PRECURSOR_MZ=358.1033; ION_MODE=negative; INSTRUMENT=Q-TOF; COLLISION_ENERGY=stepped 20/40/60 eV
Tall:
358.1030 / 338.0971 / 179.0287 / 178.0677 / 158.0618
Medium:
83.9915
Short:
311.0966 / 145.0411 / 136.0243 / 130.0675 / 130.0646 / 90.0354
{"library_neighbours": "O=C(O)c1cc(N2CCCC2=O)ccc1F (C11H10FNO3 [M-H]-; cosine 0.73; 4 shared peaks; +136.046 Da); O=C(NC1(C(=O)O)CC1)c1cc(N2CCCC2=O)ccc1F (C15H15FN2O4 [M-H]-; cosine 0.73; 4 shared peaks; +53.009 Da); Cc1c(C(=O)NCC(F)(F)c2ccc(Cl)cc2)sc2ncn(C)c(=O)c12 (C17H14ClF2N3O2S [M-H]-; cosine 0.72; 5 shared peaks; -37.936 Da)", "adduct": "[M-H]-", "formula": "C18H18FN3O2S", "smiles": "O=C(NC(c1nccs1)C1CC1)c1cc(N2CCCC2=O)ccc1F"}
